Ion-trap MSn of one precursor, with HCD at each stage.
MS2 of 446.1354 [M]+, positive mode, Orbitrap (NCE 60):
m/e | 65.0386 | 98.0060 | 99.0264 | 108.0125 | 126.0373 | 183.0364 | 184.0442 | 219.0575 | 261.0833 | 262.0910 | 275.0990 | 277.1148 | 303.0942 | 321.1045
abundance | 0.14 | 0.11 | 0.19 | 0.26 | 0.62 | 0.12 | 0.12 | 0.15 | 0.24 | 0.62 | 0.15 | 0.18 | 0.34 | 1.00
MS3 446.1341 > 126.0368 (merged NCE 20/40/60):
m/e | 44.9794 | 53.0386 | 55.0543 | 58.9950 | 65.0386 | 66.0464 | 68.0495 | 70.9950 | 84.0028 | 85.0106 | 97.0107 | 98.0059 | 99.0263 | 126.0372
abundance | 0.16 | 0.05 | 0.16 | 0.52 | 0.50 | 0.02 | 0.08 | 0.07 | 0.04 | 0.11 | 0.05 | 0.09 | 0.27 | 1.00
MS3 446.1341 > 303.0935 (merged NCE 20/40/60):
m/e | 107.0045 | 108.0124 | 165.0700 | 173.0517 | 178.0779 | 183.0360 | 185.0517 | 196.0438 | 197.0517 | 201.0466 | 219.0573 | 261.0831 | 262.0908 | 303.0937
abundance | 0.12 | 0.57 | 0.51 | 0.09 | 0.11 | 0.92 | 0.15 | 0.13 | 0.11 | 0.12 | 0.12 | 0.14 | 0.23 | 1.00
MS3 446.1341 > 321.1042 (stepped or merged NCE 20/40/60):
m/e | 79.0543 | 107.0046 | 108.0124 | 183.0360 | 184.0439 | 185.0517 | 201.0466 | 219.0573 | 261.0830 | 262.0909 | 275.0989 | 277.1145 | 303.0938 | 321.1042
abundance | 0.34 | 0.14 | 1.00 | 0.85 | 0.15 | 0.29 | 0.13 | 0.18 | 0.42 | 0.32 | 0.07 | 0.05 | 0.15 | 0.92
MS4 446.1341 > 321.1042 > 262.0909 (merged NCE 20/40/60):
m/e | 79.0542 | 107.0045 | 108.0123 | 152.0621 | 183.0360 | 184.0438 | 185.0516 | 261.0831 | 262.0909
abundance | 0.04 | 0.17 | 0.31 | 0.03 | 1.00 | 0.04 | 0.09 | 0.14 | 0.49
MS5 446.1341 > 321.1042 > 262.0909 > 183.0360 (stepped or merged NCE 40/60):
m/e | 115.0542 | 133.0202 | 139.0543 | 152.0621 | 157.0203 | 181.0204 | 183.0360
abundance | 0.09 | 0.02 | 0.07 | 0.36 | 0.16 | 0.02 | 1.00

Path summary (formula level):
C26H25NO2PS+ -(C20H17O2P)-> C6H8NS+
C26H25NO2PS+ -(C6H9NOS)-> C20H16OP+
C26H25NO2PS+ -(C6H7NS)-> C20H18O2P+ -(C2H3O2)-> C18H15P+ -(C6H7)-> C12H8P+
Molecular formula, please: C26H25NO2PS+. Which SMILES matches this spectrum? Cc1ncsc1CCOC(=O)C[P+](c1ccccc1)(c1ccccc1)c1ccccc1.
